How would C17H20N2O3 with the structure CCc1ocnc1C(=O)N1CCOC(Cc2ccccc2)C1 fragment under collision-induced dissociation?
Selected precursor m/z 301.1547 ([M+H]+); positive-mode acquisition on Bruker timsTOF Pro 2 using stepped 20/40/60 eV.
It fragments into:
 ProductMz  INTENSITY
=====================
   91.0548         27
  115.0549         16
  117.0706         39
  124.0400        100
  160.1128         13
  167.0823         65
  168.0662         16
  301.1553         66
CCS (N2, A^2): 164.8
